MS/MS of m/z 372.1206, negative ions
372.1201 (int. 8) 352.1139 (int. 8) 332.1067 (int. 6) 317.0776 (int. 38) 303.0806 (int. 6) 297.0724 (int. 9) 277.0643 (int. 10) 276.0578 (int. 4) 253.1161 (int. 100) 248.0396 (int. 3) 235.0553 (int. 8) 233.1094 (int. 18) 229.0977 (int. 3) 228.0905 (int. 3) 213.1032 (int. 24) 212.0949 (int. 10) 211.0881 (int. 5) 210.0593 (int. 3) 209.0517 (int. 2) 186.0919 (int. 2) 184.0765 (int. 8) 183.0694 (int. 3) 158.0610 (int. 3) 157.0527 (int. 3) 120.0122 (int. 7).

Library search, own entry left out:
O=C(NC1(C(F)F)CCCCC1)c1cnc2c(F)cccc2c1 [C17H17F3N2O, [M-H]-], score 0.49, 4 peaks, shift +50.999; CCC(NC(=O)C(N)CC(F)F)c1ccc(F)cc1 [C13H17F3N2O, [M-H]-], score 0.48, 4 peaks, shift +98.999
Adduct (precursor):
[M-H]-
Formula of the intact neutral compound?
C16H21F2N3O3S
Major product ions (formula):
317.0776 C13H15F2N2O3S-, 253.1161 C13H15F2N2O-, 213.1032 C13H13N2O-
Moieties:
amide; secondary amine; sulfonamide; benzene ring; piperazine
Molecular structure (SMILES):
Cc1ccc(S(=O)(=O)NC2CC2)cc1C(=O)N1CCNCC1C(F)F
Instrument:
Bruker timsTOF Pro 2
Energy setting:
40 eV
CCS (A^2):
184.8
